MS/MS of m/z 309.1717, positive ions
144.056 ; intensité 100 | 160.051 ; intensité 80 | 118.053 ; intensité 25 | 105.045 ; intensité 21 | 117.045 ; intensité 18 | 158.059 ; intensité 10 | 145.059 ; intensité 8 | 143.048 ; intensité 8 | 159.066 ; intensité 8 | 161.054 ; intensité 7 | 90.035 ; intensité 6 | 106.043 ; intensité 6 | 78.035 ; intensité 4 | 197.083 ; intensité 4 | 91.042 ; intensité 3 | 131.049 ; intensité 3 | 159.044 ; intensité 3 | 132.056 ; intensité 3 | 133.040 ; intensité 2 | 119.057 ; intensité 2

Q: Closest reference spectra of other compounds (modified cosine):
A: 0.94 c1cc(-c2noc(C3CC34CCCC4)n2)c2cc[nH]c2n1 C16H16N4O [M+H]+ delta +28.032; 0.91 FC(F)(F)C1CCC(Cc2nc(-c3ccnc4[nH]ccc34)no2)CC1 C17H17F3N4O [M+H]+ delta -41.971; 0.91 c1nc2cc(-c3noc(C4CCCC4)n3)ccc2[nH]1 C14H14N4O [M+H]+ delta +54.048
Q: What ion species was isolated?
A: [M+H]+
Q: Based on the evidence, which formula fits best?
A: C18H20N4O
Q: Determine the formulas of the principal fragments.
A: 197.083 C11H9N4+, 159.066 C8H7N4+, 158.059 C10H8NO+, 118.053 C7H6N2+, 117.045 C7H5N2+, 105.045 C6H5N2+
Q: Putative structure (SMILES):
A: c1cc(-c2noc(C3CC3C3CCCCC3)n2)c2cc[nH]c2n1
Q: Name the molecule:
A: 5-(2-cyclohexylcyclopropyl)-3-{1H-pyrrolo[2,3-b]pyridin-4-yl}-1,2,4-oxadiazole
Q: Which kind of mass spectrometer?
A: Bruker timsTOF Pro 2
Q: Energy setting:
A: 60 eV
Q: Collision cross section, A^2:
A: 187.5
